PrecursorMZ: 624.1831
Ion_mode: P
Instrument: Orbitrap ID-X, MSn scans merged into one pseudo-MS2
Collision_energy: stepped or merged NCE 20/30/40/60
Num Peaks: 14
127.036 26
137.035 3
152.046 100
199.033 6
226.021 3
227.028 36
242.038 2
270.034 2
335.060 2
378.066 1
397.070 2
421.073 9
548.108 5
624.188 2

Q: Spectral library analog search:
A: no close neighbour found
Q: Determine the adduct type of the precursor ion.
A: [M+H]+
Q: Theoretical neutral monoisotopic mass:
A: 623.1762
Q: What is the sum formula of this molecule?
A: C29H27F2N7O5S
Q: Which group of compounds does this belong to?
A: Benzene and substituted derivatives / N-phenylureas
Q: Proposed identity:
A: Relugolix
Q: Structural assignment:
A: CONC(=O)Nc1ccc(-c2sc3c(c2CN(C)C)c(=O)n(-c2ccc(OC)nn2)c(=O)n3Cc2c(F)cccc2F)cc1
